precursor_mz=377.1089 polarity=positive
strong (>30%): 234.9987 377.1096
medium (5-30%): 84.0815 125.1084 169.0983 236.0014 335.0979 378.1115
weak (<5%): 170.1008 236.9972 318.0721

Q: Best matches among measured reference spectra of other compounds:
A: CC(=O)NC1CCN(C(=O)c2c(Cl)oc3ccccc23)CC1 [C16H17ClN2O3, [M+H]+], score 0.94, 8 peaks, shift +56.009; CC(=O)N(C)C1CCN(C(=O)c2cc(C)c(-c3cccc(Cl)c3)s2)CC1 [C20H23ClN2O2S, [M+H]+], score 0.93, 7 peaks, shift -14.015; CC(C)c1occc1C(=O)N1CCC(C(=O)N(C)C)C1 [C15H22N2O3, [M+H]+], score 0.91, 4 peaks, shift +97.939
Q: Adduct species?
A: [M+H]+
Q: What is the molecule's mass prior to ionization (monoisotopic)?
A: 376.1012
Q: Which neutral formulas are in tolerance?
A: C12H21FO12 (-0.2 ppm), C19H21ClN2O2S (+1.1 ppm), C17H26ClO3PS (-3.3 ppm), C13H26ClO8P (-10.0 ppm); 144 CHNOPSFCl formulas within 10 ppm
Q: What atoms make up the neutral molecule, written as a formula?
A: C19H21ClN2O2S
Q: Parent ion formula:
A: C19H22ClN2O2S+
Q: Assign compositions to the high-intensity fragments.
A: 335.0979 C17H20ClN2OS+; 234.9987 C12H8ClOS+; 169.0983 C8H13N2O2+; 125.1084 C7H13N2+; 84.0815 C5H10N+
Q: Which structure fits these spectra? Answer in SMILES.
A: CC(=O)NC1CCCN(C(=O)c2cc(C)c(-c3cccc(Cl)c3)s2)C1
Q: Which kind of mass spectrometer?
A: Bruker timsTOF Pro 2
Q: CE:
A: 20 eV
Q: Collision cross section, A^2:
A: 194.6
